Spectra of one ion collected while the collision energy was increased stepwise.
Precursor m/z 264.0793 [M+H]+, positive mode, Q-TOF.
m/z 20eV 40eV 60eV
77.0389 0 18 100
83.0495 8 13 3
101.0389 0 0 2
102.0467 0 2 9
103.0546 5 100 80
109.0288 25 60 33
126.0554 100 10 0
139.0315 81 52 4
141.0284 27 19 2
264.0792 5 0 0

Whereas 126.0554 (C6H8NO2+) is the most intense fragment under gentle conditions, 77.0389 (C6H5+) prevails under harsh ones.
FORMULA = C14H14ClNO2
SMILES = Cc1occc1C(=O)NC(C)c1cccc(Cl)c1
